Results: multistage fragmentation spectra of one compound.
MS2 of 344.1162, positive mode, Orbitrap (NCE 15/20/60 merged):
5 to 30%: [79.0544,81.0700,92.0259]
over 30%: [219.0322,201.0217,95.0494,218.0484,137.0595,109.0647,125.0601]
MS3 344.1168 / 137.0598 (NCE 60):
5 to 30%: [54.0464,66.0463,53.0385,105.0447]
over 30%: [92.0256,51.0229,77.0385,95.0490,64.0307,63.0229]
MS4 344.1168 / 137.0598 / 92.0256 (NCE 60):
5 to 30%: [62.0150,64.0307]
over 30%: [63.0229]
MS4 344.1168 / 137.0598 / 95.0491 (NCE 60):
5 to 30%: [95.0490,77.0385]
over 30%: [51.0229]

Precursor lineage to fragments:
C15H22NO6S+, minus C7H13NO4S gives C8H9O2+, minus C2H5O gives C6H4O+
C15H22NO6S+, minus C7H13NO4S gives C8H9O2+, minus C2H2O gives C6H7O+
{"adduct": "[M+H]+", "formula": "C15H21NO6S", "smiles": "COc1ccc(OC)c(S(=O)(=O)NC2(CC(=O)O)CCCC2)c1"}
